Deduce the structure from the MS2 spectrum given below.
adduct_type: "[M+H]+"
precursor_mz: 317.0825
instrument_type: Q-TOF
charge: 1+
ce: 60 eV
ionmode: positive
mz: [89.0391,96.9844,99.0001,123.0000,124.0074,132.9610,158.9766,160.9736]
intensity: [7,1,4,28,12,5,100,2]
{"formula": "C14H18Cl2N2O2", "smiles": "CC(=O)NCC1CN(Cc2cccc(Cl)c2Cl)CCO1", "name": "N-({4-[(2,3-dichlorophenyl)methyl]morpholin-2-yl}methyl)acetamide"}
